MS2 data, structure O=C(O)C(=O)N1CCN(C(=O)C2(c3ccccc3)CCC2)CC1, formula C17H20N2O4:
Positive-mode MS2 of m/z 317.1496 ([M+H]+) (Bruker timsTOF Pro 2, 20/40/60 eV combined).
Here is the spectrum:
m_z = [87.093, 91.054, 103.054, 115.054, 115.086, 117.071, 129.072, 131.086]
abundance = [5, 28, 32, 22, 6, 11, 10, 100]
CCS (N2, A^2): 170.4
